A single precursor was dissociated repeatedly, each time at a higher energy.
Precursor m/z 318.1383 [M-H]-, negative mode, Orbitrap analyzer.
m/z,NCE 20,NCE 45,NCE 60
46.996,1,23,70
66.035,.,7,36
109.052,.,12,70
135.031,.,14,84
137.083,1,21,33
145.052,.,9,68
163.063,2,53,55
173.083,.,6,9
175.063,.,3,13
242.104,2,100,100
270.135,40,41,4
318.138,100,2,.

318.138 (C15H20N5OS-) is most intense at low collision energy but is overtaken by 242.104 (C12H12N5O-) at high collision energy.
MolecularFormula:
C15H21N5OS
Predicted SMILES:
CSCCC(C(=O)Nc1n[nH]c(C2CCC2)n1)n1cccc1
